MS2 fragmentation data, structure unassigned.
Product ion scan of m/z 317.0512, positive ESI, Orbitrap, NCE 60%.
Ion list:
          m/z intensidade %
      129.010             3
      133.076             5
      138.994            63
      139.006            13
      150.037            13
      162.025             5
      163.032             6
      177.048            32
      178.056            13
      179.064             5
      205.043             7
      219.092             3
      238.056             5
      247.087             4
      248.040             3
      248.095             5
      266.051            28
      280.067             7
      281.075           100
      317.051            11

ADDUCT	[M+H]+
NEUTRAL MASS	316.0437
PRECURSOR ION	C16H14ClN2OS+
FRAGMENTS	281.075 C16H13N2OS+; 177.048 C9H9N2S+; 138.994 C7H4ClO+
NEUTRAL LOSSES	ClH (hydrogen chloride) to 281.075
FORMULA	C16H13ClN2OS
RDBE	11
GROUPS	ketone; aniline nitrogen; benzene ring; pyridine; thiophene; aryl chloride
SMILES	Cc1cc(C)c2c(N)c(C(=O)c3cccc(Cl)c3)sc2n1
